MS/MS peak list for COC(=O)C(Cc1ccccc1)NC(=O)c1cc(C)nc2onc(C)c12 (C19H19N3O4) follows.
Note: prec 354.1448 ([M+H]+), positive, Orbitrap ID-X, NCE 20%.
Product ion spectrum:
354.145:505 322.119:204 294.124:999 192.077:521 175.051:55 163.076:38 135.080:37 131.049:187 121.065:357 103.054:227
